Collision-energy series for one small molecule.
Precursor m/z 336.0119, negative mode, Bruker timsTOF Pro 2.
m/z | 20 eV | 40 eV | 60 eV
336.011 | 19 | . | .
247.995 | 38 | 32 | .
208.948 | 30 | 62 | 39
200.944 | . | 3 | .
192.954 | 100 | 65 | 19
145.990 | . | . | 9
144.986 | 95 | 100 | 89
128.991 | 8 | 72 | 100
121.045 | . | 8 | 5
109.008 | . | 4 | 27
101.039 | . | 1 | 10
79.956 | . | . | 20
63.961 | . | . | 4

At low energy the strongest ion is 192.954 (C6H3ClFO2S-), but at high energy 128.991 (C6H3ClF-) outgrows it.
- PRECURSOR_TYPE: [M-H]-
- Give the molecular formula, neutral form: C12H13ClFNO5S
- SMILES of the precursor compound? CC1OCCN(S(=O)(=O)c2ccc(F)c(Cl)c2)C1C(=O)O
